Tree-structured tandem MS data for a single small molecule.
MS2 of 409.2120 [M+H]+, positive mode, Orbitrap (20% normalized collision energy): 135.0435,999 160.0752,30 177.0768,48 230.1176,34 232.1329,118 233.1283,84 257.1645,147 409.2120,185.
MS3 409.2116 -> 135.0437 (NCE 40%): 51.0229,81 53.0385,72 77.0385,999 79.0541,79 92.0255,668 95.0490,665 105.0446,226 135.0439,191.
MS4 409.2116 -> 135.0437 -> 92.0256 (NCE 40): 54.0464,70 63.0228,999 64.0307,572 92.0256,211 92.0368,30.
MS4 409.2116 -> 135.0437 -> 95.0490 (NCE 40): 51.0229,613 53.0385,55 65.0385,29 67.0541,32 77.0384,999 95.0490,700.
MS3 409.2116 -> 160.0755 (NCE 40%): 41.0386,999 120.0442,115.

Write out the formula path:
C24H29N2O4+ -(C16H22N2O2)-> C8H7O2+ -(C2H3O)-> C6H4O+
C24H29N2O4+ -(C16H22N2O2)-> C8H7O2+ -(C2O)-> C6H7O+
C24H29N2O4+ -(C14H19NO3)-> C10H10NO+
- Neutral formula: C24H28N2O4
- Inferred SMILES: O=C(NC1CC1)c1ccccc1OCC1CCN(C(=O)c2ccccc2OC)CC1
